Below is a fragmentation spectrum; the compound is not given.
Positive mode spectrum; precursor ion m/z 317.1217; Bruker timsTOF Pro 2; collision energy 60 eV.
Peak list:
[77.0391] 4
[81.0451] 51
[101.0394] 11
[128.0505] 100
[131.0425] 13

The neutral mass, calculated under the [M+H]+ assumption, is 317.1217 - 1.0073 = 316.1144 Da.
formula_candidates=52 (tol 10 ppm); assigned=C16H14F2N4O; error=+2.7 ppm; rdbe=11
Breaking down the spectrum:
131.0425 C5H5F2N2+, loss of C11H10N2O
81.0451 C4H5N2+, loss of C12H10F2N2O
77.0391 C6H5+, loss of C10H10F2N4O; phenyl
This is N-{[1-(difluoromethyl)-1H-imidazol-2-yl]methyl}-N-methylquinoline-2-carboxamide (C16H14F2N4O): CN(Cc1nccn1C(F)F)C(=O)c1ccc2ccccc2n1
